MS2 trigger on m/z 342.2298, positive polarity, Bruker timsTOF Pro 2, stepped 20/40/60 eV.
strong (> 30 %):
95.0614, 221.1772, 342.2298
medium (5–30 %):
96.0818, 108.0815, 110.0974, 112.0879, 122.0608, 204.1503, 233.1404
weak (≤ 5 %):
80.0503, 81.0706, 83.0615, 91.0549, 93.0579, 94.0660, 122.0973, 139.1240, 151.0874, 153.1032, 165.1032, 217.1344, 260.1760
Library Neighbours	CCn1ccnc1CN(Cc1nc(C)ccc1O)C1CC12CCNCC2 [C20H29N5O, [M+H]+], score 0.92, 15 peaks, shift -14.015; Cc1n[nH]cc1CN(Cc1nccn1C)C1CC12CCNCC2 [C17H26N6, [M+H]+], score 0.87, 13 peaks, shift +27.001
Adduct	[M+H]+
Candidate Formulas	C11H29ClFN9 (+2.0 ppm), C19H27N5O (+2.8 ppm), C11H31N7O3S (+4.7 ppm), C14H27F4N5 (+6.6 ppm); 17 CHNOPSFCl formulas within 10 ppm
Formula	C19H27N5O
Fragments	221.1772 C12H21N4+, 122.0608 C7H8NO+, 95.0614 C5H7N2+
Smiles	Cc1ccc(O)c(CN(Cc2nccn2C)C2CC23CCNCC3)n1
